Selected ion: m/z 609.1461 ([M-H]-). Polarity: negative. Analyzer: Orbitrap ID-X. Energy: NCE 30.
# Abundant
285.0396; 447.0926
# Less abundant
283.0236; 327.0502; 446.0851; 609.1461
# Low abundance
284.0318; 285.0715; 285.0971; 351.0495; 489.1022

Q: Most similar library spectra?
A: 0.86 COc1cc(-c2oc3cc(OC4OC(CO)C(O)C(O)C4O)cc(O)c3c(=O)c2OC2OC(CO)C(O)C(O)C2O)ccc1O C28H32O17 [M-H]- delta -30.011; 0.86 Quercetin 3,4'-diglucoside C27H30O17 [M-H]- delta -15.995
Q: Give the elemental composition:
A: C27H30O16
Q: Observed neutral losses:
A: C6H10O5 (an anhydrohexose) to 447.0926
Q: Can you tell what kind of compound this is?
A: Phenylpropanoids and polyketides / Flavonoids
Q: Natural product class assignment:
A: Shikimates and Phenylpropanoids / Flavonoids / Flavonols
Q: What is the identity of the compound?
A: Kaempferol 3,7-diglucoside
Q: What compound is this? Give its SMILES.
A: O=c1c(OC2OC(CO)C(O)C(O)C2O)c(-c2ccc(O)cc2)oc2cc(OC3OC(CO)C(O)C(O)C3O)cc(O)c12
Q: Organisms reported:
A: Vicia faba, Trigonella foenum-graecum, Wisteria floribunda, Vicia sepium, among others
